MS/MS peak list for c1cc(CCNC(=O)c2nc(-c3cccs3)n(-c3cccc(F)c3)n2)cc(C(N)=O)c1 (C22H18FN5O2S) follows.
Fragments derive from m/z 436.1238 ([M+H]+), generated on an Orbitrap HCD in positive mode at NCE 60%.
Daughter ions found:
m/e: 95.0489 103.0540 105.0696 107.0289 113.0395 118.0649 121.0646 123.0350 131.0489 135.0351 146.0598 163.0300 174.0549 204.0278 290.0395 335.0888
intensity: 11 55 7 25 11 19 40 9 100 39 12 8 24 9 42 5
ion: - [C8H7+] [C8H9+] - - [C8H8N+] [C8H9O+] - [C9H7O+] - [C9H8NO+] - [C10H8NO2+] - - -
